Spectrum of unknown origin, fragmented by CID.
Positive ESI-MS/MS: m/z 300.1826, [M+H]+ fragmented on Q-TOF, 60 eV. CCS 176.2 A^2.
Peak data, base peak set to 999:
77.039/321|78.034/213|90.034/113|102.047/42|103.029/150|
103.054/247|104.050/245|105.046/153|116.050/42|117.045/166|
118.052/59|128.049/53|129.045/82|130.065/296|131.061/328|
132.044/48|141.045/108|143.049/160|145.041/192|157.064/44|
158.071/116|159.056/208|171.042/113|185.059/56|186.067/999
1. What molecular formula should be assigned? C16H21N5O
2. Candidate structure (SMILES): CC1CN(C)CCN1C(=O)c1cn(C)nc1-c1cccnc1
